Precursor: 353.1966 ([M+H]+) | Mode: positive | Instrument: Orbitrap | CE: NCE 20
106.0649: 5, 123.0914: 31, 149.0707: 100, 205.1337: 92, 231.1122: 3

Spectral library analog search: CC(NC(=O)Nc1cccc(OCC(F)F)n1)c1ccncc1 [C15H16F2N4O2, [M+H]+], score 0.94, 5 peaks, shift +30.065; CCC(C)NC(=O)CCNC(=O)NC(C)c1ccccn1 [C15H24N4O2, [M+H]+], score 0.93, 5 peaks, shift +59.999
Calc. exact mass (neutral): 352.1899
Possible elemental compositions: C16H29FO7 (-1.2 ppm), C20H24N4O2 (-1.7 ppm), C14H30Cl2N6 (-4.5 ppm); 21 CHNOPSFCl formulas within 5 ppm
Chemical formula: C20H24N4O2
Substructures: lactam; urea; benzene ring; pyridine
Proposed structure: CC(NC(=O)NC1CCCN(Cc2ccccc2)C1=O)c1ccccn1
